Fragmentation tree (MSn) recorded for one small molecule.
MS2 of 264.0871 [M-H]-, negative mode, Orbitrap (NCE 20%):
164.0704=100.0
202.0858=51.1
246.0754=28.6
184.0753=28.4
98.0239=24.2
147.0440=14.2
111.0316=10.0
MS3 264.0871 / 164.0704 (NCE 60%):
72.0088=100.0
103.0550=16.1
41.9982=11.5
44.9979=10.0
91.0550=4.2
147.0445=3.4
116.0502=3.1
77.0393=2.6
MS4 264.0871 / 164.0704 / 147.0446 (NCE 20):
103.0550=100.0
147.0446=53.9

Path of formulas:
C13H14NO5-, minus C4H4O3 gives C9H10NO2-, minus H3N gives C9H7O2-
Formula: C13H15NO5
Class: Amino acids, peptides, and analogues
Smiles: O=C(O)CCC(=O)NC(Cc1ccccc1)C(=O)O
Name: Succinic acid L-phenylalanine
